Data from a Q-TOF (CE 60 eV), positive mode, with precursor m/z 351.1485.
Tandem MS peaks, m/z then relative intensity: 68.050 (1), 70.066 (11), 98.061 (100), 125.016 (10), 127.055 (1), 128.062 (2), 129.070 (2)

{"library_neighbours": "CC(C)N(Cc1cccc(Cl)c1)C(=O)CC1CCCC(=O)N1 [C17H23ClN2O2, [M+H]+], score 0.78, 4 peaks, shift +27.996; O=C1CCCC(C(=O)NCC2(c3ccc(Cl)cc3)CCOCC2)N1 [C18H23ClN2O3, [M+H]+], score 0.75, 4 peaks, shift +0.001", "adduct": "[M+H]+", "formula": "C18H23ClN2O3", "diagnostic_ions": "125.016 = chlorobenzyl, 70.066 = pyrrolinium (proline/pyrrolidine immonium)", "groups": "amide; lactam; benzene ring; aryl chloride", "smiles": "CN1C(=O)CCC1C(=O)NCC1(c2cccc(Cl)c2)CCOCC1"}
